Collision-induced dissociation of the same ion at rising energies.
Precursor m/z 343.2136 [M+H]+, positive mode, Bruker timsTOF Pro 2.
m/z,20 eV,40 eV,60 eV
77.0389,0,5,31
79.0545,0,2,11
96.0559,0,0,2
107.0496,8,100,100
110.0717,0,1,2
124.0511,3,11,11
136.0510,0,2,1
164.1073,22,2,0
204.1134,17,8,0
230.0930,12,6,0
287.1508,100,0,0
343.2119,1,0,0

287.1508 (C15H19N4O2+) dominates at low energy and 107.0496 (C7H7O+) at high energy.
- Assigned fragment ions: 287.1508 C15H19N4O2+; 230.0930 C12H12N3O2+; 204.1134 C11H14N3O+; 164.1073 C10H14NO+; 124.0511 C5H6N3O+; 107.0496 C7H7O+; 79.0545 C6H7+; 77.0389 C6H5+
- What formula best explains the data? C19H26N4O2
- Which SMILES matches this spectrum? Cc1cc(NC(=O)N(Cc2cccc(O)c2)C2CC2)n(C(C)(C)C)n1
